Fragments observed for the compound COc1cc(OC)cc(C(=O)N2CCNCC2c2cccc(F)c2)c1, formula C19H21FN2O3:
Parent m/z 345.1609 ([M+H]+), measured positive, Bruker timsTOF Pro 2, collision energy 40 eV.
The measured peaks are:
strong (>30%): 122.037 137.061 165.055 [C9H9O3+]
medium (5-30%): 77.039 107.050 208.098 [C11H14NO3+]
weak (<5%): 92.026 107.013 109.065 [C7H9O+]
